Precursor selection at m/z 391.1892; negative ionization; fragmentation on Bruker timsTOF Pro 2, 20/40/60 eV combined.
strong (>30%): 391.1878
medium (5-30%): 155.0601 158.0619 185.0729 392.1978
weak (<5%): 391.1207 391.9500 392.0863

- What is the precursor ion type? [M-H]-
- Assigned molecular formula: C21H24N6O2
- Annotate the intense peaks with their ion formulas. 185.0729 C11H9N2O-, 158.0619 C10H8NO-, 155.0601 C10H7N2-
- Double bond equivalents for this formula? 13
- Annotated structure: N1(c2cc(N3CCOCC3)ncn2)CCN(C(=O)c2cccc3[nH]ccc23)CC1
